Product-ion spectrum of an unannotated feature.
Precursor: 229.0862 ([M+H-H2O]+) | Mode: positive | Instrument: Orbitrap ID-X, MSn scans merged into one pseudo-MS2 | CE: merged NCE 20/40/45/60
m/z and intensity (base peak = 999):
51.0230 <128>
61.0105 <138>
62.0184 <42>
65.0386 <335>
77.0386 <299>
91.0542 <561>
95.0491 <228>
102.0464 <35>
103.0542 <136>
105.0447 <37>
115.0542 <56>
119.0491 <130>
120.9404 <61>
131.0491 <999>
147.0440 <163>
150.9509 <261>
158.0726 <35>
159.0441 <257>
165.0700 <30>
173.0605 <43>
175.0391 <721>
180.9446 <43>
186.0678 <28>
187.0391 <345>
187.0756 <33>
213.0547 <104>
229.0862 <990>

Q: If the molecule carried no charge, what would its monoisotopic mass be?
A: 246.0892
Q: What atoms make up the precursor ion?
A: C14H13O3+
Q: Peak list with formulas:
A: 187.0391 C11H7O3+, 175.0391 C10H7O3+, 131.0491 C9H7O+, 91.0542 C7H7+, 65.0386 C5H5+
Q: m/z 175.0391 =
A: C10H7O3+
Q: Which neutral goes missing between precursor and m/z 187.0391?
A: C3H6
Q: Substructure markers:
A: 91.0542 = benzyl/tropylium; 77.0386 = phenyl
Q: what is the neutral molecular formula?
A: C14H14O4
Q: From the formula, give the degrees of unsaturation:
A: 8
Q: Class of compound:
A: Pyranocoumarins
Q: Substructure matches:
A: alcohol, benzene ring
Q: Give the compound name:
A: Decursinol
Q: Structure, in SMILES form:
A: CC1(C)Oc2cc3oc(=O)ccc3cc2CC1O
Q: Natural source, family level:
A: Apiaceae
